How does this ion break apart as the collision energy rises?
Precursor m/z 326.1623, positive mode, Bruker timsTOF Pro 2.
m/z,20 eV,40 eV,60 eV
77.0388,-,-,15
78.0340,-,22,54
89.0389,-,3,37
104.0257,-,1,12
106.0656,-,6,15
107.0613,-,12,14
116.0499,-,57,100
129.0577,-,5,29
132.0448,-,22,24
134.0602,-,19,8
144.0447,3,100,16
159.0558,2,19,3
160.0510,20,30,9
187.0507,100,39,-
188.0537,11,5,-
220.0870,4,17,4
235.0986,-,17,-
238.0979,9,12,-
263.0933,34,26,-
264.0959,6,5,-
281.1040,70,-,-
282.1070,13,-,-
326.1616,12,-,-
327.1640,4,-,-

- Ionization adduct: [M+H]+
- Assign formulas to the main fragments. 281.1040 C15H13N4O2+; 263.0933 C15H11N4O+; 238.0979 C14H12N3O+; 235.0986 C14H11N4+; 160.0510 C8H6N3O+; 159.0558 C9H7N2O+; 144.0447 C9H6NO+; 134.0602 C8H8NO+
- Which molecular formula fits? C17H19N5O2
- Structural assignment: CN(C)C(=O)c1ccccc1NCCn1nc2ccccn2c1=O
- Identify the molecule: N,N-dimethyl-2-[(2-{3-oxo-2H,3H-[1,2,4]triazolo[4,3-a]pyridin-2-yl}ethyl)amino]benzamide
